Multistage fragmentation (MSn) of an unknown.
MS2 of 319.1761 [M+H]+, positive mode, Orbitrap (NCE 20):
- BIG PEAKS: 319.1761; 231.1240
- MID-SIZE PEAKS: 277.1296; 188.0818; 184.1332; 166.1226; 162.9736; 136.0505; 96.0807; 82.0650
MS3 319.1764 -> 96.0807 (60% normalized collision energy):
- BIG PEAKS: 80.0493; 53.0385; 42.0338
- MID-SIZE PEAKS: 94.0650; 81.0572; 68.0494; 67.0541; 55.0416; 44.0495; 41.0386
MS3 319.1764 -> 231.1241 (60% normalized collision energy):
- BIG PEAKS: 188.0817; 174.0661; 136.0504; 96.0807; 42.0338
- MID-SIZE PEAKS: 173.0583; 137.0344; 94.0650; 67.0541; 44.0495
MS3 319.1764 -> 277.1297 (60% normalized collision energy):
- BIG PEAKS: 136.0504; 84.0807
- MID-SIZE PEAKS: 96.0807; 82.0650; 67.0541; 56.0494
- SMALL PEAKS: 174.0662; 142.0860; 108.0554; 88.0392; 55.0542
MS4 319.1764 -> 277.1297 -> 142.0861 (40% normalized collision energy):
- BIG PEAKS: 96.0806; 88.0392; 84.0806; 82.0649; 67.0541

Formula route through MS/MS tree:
C16H23N4O3+ -(C10H13N3O3)-> C6H10N+
C16H23N4O3+ -(C4H8O2)-> C12H15N4O+
C16H23N4O3+ -(C3H6)-> C13H17N4O3+ -(C6H5N3O)-> C7H12NO2+
formula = C16H22N4O3
smiles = CCCOCC(=O)N1CCC(n2c(=O)[nH]c3cccnc32)CC1
